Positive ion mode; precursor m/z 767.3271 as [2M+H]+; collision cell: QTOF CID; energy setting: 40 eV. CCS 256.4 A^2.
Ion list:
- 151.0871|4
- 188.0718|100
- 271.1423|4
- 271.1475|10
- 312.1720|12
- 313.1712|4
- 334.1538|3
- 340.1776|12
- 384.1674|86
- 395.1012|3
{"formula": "C19H21N5O4", "smiles": "O=C(O)c1cn(C2CCCN(C(=O)c3ccc(N4CCCC4=O)cc3)C2)nn1"}
